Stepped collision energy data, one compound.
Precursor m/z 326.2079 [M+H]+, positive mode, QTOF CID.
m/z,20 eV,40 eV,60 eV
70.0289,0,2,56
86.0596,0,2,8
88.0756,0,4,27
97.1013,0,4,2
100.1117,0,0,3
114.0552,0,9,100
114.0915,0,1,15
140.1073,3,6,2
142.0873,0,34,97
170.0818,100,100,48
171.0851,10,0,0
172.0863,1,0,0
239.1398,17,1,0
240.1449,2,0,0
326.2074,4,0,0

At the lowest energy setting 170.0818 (C8H12NO3+) is the base peak; at the highest, 114.0552 (C5H8NO2+) is.
- Molecular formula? C16H27N3O4
- Please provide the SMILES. CCC1(CC)CNC(=O)C1NC(=O)CCC(=O)N1CCOCC1
